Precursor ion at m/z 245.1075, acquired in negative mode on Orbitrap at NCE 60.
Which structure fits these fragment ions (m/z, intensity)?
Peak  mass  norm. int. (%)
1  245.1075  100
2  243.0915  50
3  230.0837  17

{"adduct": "[M-H]-", "neutral_mass": "246.1157", "candidate_formulas": "C9H18N4O2S (-1.1 ppm), C7H12F2N8 (-2.1 ppm), C9H15F5N2 (-3.1 ppm), C6H16F2N4O4 (+3.3 ppm), C17H14N2 (-3.7 ppm)", "formula": "C17H14N2", "neutral_losses": "CH3 (a methyl radical) to 230.0837", "class": "Carbazoles", "smiles": "Cc1c2ccncc2c(C)c2c1[nH]c1ccccc12", "name": "ellipticine", "main_family": "Apocynaceae"}
